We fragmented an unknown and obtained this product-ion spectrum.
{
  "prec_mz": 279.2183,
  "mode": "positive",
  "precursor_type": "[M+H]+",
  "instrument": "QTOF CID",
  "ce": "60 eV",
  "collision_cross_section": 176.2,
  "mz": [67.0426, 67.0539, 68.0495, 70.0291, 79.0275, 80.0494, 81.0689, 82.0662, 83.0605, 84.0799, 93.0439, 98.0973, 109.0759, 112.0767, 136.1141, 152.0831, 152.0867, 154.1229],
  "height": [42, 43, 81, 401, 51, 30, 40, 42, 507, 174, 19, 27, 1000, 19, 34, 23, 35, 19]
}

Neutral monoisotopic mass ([M+H]+): 279.2183 - 1.0073 = 278.2110 Da
Of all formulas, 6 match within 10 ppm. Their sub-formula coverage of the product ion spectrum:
C15H26N4O +1.3 ppm, 97%
C12H27FN4O2 -2.8 ppm, 9%
C13H31N2O2P -4.6 ppm, 12%
C8H23FN10 +6.8 ppm, 56%
Note: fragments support C15H26N4O best. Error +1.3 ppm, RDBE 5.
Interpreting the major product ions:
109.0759 C6H9N2+, loss of C9H18N2O
84.0799 C5H10N+, loss of C10H17N3O
83.0605 C4H7N2+, loss of C11H20N2O
70.0291 C3H4NO+, loss of C12H23N3
68.0495 C4H6N+, loss of C11H21N3O
Answer: C15H26N4O, CC(NC(=O)N1CCCC(C)(C)CC1)c1cnn(C)c1
